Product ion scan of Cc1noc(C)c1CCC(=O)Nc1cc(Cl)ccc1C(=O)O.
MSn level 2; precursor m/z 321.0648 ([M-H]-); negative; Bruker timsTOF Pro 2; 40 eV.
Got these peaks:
#mz, Rel. Int. (%)
83.051, 10
106.067, 8
108.046, 5
109.030, 21
124.076, 6
126.012, 100
170.002, 12
CCS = 174.8
